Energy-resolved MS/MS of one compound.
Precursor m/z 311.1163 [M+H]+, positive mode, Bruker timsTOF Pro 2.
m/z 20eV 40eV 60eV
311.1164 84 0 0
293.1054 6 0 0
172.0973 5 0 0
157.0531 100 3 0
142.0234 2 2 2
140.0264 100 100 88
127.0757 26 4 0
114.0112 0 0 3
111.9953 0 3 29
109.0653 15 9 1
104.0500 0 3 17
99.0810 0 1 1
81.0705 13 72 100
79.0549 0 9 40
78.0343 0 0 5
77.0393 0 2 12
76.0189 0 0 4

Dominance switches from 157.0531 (C7H10ClN2+) to 81.0705 (C6H9+) across the collision energy range.
- MS2 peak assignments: 157.0531 C7H10ClN2+, 140.0264 C7H7ClN+, 127.0757 C7H11O2+, 111.9953 C5H3ClN+, 109.0653 C7H9O+, 104.0500 C7H6N+, 81.0705 C6H9+, 79.0549 C6H7+
- Determine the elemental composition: C15H19ClN2O3
- Give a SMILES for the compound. C1CC(C(=O)NC(C)c2ccc(Cl)cn2)CCC1C(=O)O
